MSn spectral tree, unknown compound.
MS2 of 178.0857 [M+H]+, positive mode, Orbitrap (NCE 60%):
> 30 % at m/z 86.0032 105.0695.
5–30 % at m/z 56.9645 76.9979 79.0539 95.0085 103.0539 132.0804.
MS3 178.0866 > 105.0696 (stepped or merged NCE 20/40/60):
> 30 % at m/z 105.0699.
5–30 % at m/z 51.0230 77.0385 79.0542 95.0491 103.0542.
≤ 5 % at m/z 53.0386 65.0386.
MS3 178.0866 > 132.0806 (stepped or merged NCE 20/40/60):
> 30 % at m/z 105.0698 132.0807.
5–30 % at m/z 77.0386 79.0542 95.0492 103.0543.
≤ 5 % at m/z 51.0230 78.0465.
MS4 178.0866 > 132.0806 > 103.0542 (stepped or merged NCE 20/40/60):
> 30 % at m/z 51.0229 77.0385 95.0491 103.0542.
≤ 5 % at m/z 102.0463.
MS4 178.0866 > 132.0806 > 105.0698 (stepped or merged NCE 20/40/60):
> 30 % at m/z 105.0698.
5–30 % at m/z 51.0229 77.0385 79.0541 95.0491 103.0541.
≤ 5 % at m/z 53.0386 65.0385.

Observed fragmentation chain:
C10H12NO2+ -(C2H3NO2)-> C8H9+
C10H12NO2+ -(CH2O2)-> C9H10N+ -(CH3N)-> C8H7+
C10H12NO2+ -(CH2O2)-> C9H10N+ -(CHN)-> C8H9+
{"formula": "C10H11NO2", "smiles": "O=C(O)CN1Cc2ccccc2C1"}
